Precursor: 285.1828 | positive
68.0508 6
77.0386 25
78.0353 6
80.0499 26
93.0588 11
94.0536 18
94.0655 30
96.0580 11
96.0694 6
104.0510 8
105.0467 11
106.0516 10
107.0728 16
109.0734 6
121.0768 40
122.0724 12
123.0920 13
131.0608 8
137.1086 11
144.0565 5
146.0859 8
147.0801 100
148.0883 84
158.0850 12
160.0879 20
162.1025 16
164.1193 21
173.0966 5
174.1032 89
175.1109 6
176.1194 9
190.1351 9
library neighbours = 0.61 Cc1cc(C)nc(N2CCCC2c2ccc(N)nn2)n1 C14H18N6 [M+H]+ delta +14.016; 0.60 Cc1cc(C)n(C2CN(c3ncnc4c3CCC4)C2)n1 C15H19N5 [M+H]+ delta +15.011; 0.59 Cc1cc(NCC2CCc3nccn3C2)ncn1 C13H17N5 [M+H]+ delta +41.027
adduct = [M+H]+
formula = C15H20N6
fragments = 174.1032 C10H12N3+; 164.1193 C9H14N3+; 162.1025 C9H12N3+; 160.0879 C9H10N3+; 148.0883 C8H10N3+; 147.0801 C8H9N3+; 121.0768 C7H9N2+; 94.0536 C5H6N2+
smiles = CCc1cc(C)nc(N2CCN(c3ccnnc3)CC2)n1
instrument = Bruker timsTOF Pro 2
collision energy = 60 eV
ccs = 283.9
